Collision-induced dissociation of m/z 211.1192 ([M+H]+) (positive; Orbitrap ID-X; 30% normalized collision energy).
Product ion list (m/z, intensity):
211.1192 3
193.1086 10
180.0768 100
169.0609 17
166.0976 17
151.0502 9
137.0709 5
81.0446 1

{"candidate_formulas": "C9H14N4O2 (+1.2 ppm), C6H15FN4O3 (-4.3 ppm)", "formula": "C9H14N4O2", "precursor_ion": "C9H15N4O2+", "fragments": "193.1086 C9H13N4O+; 180.0768 C8H10N3O2+; 151.0502 C7H7N2O2+; 137.0709 C7H9N2O+", "neutral_losses": "H2O (water) to 193.1086; CH5N (methylamine) to 180.0768", "groups": "amide, imidazole", "smiles": "CNC(=O)c1c(C(=O)NC)ncn1CC", "name": "Etimizol"}
